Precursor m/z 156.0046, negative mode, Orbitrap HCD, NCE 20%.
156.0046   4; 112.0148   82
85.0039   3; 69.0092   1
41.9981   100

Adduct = [M-H]-
Neutral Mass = 157.0124
Formula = C4H3N3O4
Precursor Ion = C4H2N3O4-
Diagnostic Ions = 41.9981 = cyanate
Class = Triazinones
Name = Oxonic Acid
Smiles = O=C(O)c1nc(=O)[nH]c(=O)[nH]1
